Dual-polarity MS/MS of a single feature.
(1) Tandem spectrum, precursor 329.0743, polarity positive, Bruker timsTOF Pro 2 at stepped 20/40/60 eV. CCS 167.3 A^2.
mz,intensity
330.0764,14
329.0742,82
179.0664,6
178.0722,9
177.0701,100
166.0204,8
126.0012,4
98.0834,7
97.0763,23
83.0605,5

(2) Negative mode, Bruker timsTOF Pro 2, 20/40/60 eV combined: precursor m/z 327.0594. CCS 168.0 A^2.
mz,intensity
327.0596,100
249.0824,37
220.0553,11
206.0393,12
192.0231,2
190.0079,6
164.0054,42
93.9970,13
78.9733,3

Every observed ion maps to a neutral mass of 328.0670 from 329.0743 as [M+H]+, 328.0667 from 327.0594 as [M-H]-.
Which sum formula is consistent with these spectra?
C12H16N4O3S2
Determine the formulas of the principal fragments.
from the [M+H]+ precursor, 177.0701 C6H13N2O2S+, 166.0204 C7H6N2OS+, 97.0763 C5H9N2+, 83.0605 C4H7N2+
Assigned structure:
CS(=O)(=O)N1CCN(Cc2nc3ccsc3c(=O)[nH]2)CC1
